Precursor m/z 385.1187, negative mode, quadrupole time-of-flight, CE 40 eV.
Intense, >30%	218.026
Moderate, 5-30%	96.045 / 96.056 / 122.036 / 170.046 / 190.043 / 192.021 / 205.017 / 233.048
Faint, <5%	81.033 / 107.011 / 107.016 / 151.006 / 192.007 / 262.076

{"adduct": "[M-H]-", "neutral_mass": "386.1258", "candidate_formulas": "C18H19ClN6O2 (+0.5 ppm), C18H27ClN2OS2 (+1.7 ppm), C14H25F2N2O4PS (+4.9 ppm); 141 CHNOPSFCl formulas within 10 ppm", "formula": "C18H19ClN6O2", "precursor_ion": "C18H18ClN6O2-", "groups": "urea, benzene ring, piperidine, pyrazole, aryl chloride", "smiles": "Cn1cc(NC(=O)N2CCCC(c3nc(-c4ccc(Cl)cc4)no3)C2)cn1"}
